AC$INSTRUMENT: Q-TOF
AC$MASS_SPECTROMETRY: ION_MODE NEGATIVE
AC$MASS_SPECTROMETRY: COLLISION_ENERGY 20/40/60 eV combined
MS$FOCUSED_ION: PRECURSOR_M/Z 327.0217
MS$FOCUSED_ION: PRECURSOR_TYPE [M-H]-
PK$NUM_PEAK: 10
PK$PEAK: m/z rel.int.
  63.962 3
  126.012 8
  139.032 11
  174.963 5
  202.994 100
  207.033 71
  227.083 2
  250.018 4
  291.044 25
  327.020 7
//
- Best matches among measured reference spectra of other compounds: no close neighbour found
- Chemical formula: C13H13ClN2O4S
- Enter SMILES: Cc1cc(NC(=O)C(C)S(=O)(=O)c2ccccc2Cl)on1
